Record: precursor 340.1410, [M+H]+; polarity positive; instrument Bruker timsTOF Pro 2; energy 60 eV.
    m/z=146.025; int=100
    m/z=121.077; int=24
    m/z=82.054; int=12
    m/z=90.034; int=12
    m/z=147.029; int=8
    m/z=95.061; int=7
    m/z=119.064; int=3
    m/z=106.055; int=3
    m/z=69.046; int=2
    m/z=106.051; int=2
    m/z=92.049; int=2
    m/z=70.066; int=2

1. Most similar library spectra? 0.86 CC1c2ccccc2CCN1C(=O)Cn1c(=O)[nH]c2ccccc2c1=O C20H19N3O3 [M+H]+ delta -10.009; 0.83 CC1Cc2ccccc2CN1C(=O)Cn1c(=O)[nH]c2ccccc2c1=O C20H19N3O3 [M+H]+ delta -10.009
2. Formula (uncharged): C17H17N5O3
3. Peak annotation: 146.025 C8H4NO2+, 121.077 C7H9N2+, 82.054 C4H6N2+
4. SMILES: O=C(Cn1c(=O)[nH]c2ccccc2c1=O)NC1CCc2nccn2C1
